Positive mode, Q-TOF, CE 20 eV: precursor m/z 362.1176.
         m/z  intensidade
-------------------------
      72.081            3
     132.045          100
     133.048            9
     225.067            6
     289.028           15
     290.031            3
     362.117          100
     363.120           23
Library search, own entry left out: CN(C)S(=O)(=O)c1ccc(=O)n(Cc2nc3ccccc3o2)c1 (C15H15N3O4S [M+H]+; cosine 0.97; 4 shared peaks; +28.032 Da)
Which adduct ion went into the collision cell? [M+H]+
Candidate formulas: C14H20FN3O5S (-1.2 ppm), C17H19N3O4S (+1.9 ppm), C10H13F6N7O (+4.8 ppm), C14H20F5NO2S (-8.8 ppm); 95 CHNOPSFCl formulas within 10 ppm
Formula: C17H19N3O4S
Output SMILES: CCN(CC)S(=O)(=O)c1ccc(=O)n(Cc2nc3ccccc3o2)c1
